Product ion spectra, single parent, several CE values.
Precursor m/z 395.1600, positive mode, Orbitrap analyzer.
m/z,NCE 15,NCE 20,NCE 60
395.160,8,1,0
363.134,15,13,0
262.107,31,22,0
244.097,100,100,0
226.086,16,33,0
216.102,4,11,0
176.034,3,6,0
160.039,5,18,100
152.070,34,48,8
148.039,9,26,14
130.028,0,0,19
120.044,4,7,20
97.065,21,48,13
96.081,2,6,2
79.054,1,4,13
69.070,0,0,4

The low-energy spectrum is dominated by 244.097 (C14H14NO3+), the high-energy spectrum by 160.039 (C9H6NO2+).
Q: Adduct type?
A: [M+H]+
Q: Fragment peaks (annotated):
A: 363.134 C21H19N2O4+, 244.097 C14H14NO3+, 226.086 C14H12NO2+, 216.102 C13H14NO2+, 160.039 C9H6NO2+, 152.070 C8H10NO2+, 148.039 C8H6NO2+, 130.028 C8H4NO+
Q: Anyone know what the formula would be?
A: C22H22N2O5
Q: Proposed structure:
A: COC(=O)c1ccc(NC(=O)CCCCCN2C(=O)c3ccccc3C2=O)cc1
Q: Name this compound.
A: methyl 4-{[6-(1,3-dioxo-1,3-dihydro-2H-isoindol-2-yl)hexanoyl]amino}benzoate
